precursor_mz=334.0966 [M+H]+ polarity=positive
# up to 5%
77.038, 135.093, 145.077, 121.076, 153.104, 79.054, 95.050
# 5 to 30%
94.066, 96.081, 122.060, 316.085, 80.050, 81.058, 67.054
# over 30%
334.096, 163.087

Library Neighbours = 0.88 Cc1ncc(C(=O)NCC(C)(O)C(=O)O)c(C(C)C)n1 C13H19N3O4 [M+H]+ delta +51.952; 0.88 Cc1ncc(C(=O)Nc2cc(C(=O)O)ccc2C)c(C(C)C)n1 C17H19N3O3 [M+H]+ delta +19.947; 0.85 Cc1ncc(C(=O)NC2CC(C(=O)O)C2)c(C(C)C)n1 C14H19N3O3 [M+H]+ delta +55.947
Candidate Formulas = C16H16ClN3O3 (+3.9 ppm), C13H20Cl2F3NO (+5.8 ppm), C12H20ClF3NO2P (+6.3 ppm), C20H16NO2P (-7.6 ppm); 74 CHNOPSFCl formulas within 10 ppm
Formula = C16H16ClN3O3
Smiles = Cc1ncc(C(=O)Nc2ccc(Cl)c(C(=O)O)c2)c(C(C)C)n1
Instrument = Bruker timsTOF Pro 2
Collision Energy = stepped 20/40/60 eV
Ccs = 173.8
